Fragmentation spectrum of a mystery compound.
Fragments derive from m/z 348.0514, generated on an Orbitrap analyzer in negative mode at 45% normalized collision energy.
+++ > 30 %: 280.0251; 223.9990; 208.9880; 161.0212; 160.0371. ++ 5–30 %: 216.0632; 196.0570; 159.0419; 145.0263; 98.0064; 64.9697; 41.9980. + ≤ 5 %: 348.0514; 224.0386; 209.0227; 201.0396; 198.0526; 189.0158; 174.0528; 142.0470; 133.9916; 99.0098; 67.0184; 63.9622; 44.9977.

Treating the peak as [M-H]- leaves a neutral of 348.0514 + 1.0073 = 349.0587 Da.
formula_candidates=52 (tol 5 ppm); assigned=C14H14F3NO4S; error=-2.5 ppm; rdbe=7
Taking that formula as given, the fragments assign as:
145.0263 C7H4F3-, loss of C7H9NO4S
64.9697 HO2S-, loss of C14H12F3NO2
Explained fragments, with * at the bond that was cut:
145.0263 *c1ccc(C(F)(F)F)cc1
These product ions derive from CC(O)(CNS(=O)(=O)c1ccc(C(F)(F)F)cc1)c1ccco1, molecular formula C14H14F3NO4S.
